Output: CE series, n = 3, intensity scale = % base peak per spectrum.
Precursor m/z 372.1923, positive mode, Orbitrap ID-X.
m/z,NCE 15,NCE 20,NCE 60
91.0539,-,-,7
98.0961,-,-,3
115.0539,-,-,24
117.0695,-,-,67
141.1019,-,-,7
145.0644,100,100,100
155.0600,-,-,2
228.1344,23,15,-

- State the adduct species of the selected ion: [M+H]+
- Assign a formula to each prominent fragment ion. 228.1344 C10H18N3O3+; 145.0644 C10H9O+; 117.0695 C9H9+; 115.0539 C9H7+
- Formula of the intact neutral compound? C20H25N3O4
- Annotation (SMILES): CCC1(CC)NC(=O)N(CC(=O)N(C)C(C)c2cc3ccccc3o2)C1=O
